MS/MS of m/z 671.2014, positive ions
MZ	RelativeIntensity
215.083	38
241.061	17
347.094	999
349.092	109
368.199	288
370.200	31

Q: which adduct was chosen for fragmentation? [2M+Na]+. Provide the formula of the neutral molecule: C17H16N4OS. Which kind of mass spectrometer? Bruker timsTOF Pro 2. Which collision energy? 20/40/60 eV combined. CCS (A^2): 268.0.
